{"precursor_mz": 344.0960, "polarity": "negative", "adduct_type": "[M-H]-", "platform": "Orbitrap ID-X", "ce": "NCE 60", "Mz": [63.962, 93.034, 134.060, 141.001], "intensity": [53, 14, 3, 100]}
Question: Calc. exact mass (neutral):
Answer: 345.1035
Question: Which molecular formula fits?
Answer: C18H19NO4S
Question: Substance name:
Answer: N-(3-acetylphenyl)-4-(benzenesulfonyl)butanamide
Question: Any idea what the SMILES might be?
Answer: CC(=O)c1cccc(NC(=O)CCCS(=O)(=O)c2ccccc2)c1
